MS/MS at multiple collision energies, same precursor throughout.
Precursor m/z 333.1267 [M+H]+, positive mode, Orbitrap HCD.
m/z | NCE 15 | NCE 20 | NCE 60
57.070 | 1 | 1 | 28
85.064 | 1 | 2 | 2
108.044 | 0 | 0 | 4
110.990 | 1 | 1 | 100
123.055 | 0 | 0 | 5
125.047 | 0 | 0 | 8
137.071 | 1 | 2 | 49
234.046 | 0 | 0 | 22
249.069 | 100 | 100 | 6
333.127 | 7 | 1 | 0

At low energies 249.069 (C12H13N2O2S+) dominates the spectrum; 110.990 (C5H3OS+) does so at high energies.
Molecular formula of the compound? C17H20N2O3S
Give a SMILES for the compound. CCCCC(=O)Nc1ccc(NC(=O)c2cccs2)cc1OC
